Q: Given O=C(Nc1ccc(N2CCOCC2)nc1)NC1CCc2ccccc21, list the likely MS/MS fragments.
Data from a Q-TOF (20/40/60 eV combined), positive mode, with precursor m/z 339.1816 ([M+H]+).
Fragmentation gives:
339.1820,81.2(C19H23N4O2+) 206.0927,100.0(C10H12N3O2+) 188.0827,4.4(C10H10N3O+) 162.0666,77.2(C8H8N3O+) 160.0509,6.6(C8H6N3O+) 136.0873,4.4(C7H10N3+) 135.0555,6.2(C7H7N2O+) 119.0243,18.6(C6H3N2O+)
